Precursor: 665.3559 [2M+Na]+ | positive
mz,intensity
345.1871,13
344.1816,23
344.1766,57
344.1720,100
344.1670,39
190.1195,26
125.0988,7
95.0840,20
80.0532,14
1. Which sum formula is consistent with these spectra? C20H23N3O
2. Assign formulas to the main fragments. 344.1720 C20H23N3NaO+
3. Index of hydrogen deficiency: 11
4. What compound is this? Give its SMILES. CCC(C)NC(=O)CCc1nc2ccccc2n1-c1ccccc1
5. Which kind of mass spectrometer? Bruker timsTOF Pro 2
6. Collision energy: stepped 20/40/60 eV
7. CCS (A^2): 264.1
